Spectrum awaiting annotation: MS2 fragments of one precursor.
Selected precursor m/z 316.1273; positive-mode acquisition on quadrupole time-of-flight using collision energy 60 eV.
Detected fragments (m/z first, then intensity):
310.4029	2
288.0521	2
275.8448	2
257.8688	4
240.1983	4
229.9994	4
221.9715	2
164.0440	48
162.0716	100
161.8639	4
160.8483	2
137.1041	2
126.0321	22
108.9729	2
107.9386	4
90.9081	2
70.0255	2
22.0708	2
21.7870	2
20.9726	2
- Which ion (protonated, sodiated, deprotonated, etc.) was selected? [M+H]+
- Mass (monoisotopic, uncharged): 315.1195
- Formula, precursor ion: C14H17F3N3O2+
- Anyone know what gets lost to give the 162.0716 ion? C4H8F2N2O2
- Assigned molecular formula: C14H16F3N3O2
- Substructure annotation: amide; urea; benzene ring; trifluoromethyl
- State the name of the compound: 2-(carbamoylamino)-N-{2-[2-(trifluoromethyl)phenyl]cyclopropyl}propanamide
- What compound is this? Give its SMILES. C(F)(F)(F)c1ccccc1C1CC1NC(=O)C(C)NC(N)=O
